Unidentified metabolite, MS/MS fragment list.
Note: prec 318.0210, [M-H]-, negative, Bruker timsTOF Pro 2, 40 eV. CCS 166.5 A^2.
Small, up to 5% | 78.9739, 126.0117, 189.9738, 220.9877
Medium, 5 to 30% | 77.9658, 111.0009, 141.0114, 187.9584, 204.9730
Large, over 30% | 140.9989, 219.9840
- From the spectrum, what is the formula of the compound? C12H14ClNO5S
- What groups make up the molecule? carboxylic acid; methoxy; sulfonamide; benzene ring; aryl chloride
- SMILES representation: C=CCC(NS(=O)(=O)c1ccc(Cl)cc1OC)C(=O)O
- Name: 2-(4-chloro-2-methoxybenzenesulfonamido)pent-4-enoic acid
